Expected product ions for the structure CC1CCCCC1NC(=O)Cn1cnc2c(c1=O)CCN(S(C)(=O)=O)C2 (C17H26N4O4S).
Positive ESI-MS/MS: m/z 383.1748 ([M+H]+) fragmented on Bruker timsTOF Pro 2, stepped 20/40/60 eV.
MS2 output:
270.0547 100 C10H12N3O4S+
190.0618 44 C9H8N3O2+
162.0669 42 C8H8N3O+
383.1755 34 C17H27N4O4S+
242.0602 13
107.0614 10 C6H7N2+
272.0527 8
134.0722 7 C7H8N3+
214.0654 5
132.0563 5 C7H6N3+
114.1289 5 C7H16N+
97.1017 4 C7H13+
164.0825 4 C8H10N3O+
287.0821 3 C10H15N4O4S+
105.0450 3 C6H5N2+
80.0501 3 C5H6N+
135.0566 3 C7H7N2O+
150.0662 2 C7H8N3O+
